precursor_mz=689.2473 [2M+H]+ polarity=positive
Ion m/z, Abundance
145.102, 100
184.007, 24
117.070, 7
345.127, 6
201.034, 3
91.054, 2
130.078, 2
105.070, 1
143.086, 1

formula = C18H20N2O3S
diagnostic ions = 91.054 = benzyl/tropylium
smiles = NS(=O)(=O)c1cccc(C(=O)NCC2CCCc3ccccc32)c1
instrument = Bruker timsTOF Pro 2
collision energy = 60 eV
ccs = 255.9
